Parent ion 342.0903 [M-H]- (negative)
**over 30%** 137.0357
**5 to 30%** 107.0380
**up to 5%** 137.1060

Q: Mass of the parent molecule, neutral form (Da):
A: 343.0968
Q: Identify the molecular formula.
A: C17H14FN3O4
Q: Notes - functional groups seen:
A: amide, nitro, benzene ring, aryl fluoride
Q: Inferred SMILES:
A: O=C(Nc1cccc([N+](=O)[O-])c1)C(=O)NC1CCc2ccc(F)cc21
Q: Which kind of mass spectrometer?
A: Bruker timsTOF Pro 2
Q: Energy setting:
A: 40 eV
Q: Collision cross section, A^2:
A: 185.1
